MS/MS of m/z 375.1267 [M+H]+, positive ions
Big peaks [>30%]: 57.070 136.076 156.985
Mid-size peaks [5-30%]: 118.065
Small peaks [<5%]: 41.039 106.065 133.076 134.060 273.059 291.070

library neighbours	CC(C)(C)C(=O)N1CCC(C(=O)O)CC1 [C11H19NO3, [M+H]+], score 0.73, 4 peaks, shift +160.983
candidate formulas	C20H20ClFN2O2 (-0.8 ppm), C18H24F2O2S2 (+2.3 ppm), C14H23N4O4PS (+4.4 ppm); 57 CHNOPSFCl formulas within 5 ppm
formula	C20H20ClFN2O2
precursor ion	C20H21ClFN2O2+
fragments	291.070 C15H13ClFN2O+, 156.985 C7H3ClFO+, 134.060 C8H8NO+, 118.065 C8H8N+, 57.070 C4H9+
rdbe	11
smiles	CC(C)(C)C(=O)N1CCc2ccc(NC(=O)c3ccc(F)cc3Cl)cc21
instrument	Orbitrap ID-X
collision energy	60% (normalized)
